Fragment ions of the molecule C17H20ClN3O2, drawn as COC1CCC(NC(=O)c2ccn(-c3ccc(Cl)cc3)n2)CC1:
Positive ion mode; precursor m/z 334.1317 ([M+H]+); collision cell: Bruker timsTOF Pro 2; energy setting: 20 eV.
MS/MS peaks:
79.0551/3[C6H7+] 81.0705/25[C6H9+] 113.0969/7[C7H13O+] 205.0173/100[C10H6ClN2O+] 222.0438/83[C10H9ClN3O+] 302.1068/20[C16H17ClN3O+] 334.1324/34[C17H21ClN3O2+]
